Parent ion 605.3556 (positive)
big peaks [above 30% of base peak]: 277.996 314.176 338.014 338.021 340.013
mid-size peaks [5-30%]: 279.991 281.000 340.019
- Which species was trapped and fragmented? [2M+Na]+
- Neutral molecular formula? C17H25NO3
- MS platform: Bruker timsTOF Pro 2
- Energy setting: 20/40/60 eV combined
- Collision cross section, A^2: 226.3
